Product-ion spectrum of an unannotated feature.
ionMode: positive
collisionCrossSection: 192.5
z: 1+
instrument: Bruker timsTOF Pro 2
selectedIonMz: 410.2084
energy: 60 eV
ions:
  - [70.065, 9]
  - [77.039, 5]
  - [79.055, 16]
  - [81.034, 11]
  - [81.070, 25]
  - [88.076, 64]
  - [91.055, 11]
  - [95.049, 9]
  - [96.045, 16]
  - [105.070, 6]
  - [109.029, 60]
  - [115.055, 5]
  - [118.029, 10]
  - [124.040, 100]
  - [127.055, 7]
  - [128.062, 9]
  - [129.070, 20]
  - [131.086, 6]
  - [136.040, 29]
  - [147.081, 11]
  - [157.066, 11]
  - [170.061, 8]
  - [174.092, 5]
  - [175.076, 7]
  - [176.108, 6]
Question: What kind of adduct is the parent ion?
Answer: [M+H]+
Question: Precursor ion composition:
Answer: C23H28N3O4+
Question: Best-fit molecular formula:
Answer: C23H27N3O4
Question: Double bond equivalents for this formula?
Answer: 12
Question: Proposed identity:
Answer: 3-[(3-cyanophenoxy)methyl]-N-{[1-(morpholin-4-yl)cyclopentyl]methyl}furan-2-carboxamide
Question: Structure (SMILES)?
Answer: N#Cc1cccc(OCc2ccoc2C(=O)NCC2(N3CCOCC3)CCCC2)c1
